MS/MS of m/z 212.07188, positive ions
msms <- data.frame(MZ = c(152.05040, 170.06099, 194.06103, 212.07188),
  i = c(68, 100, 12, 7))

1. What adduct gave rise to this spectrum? [M+H]+
2. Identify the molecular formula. C10H10FNO3
3. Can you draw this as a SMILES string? CC(=O)N(C)c1c(F)cccc1C(=O)O
4. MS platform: Orbitrap ID-X
5. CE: 15% (normalized)
